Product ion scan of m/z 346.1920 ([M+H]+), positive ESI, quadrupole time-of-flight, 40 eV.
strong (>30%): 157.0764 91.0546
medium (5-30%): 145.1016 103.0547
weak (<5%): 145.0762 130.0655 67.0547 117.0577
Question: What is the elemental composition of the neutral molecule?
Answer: C22H23N3O
Question: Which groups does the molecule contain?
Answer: amide, benzene ring, imidazole
Question: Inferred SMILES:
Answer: O=C(NCc1ncc(-c2ccccc2)[nH]1)C1CCCC1c1ccccc1
